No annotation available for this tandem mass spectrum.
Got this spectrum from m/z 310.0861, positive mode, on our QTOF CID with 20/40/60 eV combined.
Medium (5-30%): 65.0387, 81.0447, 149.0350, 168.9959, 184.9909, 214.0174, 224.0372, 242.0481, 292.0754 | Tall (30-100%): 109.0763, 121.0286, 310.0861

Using [M+H]+, the arithmetic 310.0861 - 1.0073 gives 309.0788 Da for M.
formula_candidates=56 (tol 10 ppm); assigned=C13H15N3O4S; error=+1.6 ppm; rdbe=8
Fragment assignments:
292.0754 C13H14N3O3S+, loss of water (H2O)
242.0481 C10H12NO4S+, loss of C3H4N2
224.0372 C10H10NO3S+, loss of C3H6N2O
214.0174 C8H8NO4S+, loss of C5H8N2
184.9909 C7H5O4S+, loss of C6H11N3
168.9959 C7H5O3S+, loss of C6H11N3O
121.0286 C7H5O2+, loss of C6H11N3O2S
109.0763 C6H9N2+, loss of C7H7NO4S
81.0447 C4H5N2+, loss of C9H11NO4S
Annotated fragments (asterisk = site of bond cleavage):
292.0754 *C(=O)c1cccc(S(=O)(=O)NCCCn2cccn2)c1
242.0481 *CCCNS(=O)(=O)c1cccc(C(=O)O)c1
224.0372 *CCCNS(=O)(=O)c1cccc(C(*)=O)c1
214.0174 *CNS(=O)(=O)c1cccc(C(=O)O)c1
Solution: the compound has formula C13H15N3O4S and SMILES O=C(O)c1cccc(S(=O)(=O)NCCCn2cccn2)c1.
